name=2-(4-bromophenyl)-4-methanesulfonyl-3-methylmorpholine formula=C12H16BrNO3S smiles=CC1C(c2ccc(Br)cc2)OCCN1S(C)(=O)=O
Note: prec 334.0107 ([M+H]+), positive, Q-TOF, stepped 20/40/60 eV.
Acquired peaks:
>30%: m/z 116.0624 [C9H8+] 144.0812 [C10H10N+] 255.0251 [C11H14BrNO+]
5-30%: m/z 91.0539 [C7H7+] 115.0546 [C9H7+] 122.0268 [C3H8NO2S+] 128.0621 [C10H8+] 130.0646 210.9985 212.0073 [C9H11BrN+] 224.0075 [C10H11BrN+]
Collision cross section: 165.4
